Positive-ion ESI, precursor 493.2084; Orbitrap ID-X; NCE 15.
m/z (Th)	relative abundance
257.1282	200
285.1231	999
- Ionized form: [M+H]+
- Which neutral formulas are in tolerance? C26H28N4O6 (+0.5 ppm), C27H32N4OS2 (-1.3 ppm), C20H29N8O5P (+2.6 ppm), C17H34ClFN4O9 (+2.6 ppm); 149 CHNOPSFCl formulas within 5 ppm
- Write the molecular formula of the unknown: C26H28N4O6
- Key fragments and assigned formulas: 257.1282 C15H17N2O2+
- Which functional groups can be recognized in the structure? methoxy; benzene ring
- SMILES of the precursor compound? CCCCOc1ccc(-c2ccc(=O)n(Cc3nc(-c4cc(OC)c(OC)c(OC)c4)no3)n2)cc1
- State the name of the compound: 6-(4-BUTOXYPHENYL)-2-{[3-(3,4,5-TRIMETHOXYPHENYL)-1,2,4-OXADIAZOL-5-YL]METHYL}-2,3-DIHYDROPYRIDAZIN-3-ONE
